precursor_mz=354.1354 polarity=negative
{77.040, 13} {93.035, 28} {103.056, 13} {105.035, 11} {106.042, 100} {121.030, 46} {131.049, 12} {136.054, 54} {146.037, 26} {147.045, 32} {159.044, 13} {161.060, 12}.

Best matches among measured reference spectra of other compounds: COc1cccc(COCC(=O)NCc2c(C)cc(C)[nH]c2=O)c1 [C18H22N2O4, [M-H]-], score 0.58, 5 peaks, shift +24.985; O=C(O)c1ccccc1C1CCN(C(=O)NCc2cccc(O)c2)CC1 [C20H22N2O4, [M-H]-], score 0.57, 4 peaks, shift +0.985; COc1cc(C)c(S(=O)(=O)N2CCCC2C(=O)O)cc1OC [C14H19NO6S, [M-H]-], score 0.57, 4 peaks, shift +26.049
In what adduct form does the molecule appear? [M-H]-
State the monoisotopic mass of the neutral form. 355.1420
Best-fit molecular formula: C20H21NO5
If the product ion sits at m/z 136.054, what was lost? C12H12NO3
DBE: 11
Inferred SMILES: COc1cc(CC2CN(C(=O)c3cccc(C(=O)O)c3)C2)cc(OC)c1
Identify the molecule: 3-{3-[(3,5-dimethoxyphenyl)methyl]azetidine-1-carbonyl}benzoic acid
MS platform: Bruker timsTOF Pro 2
CE: 60 eV
Collision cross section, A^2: 188.2
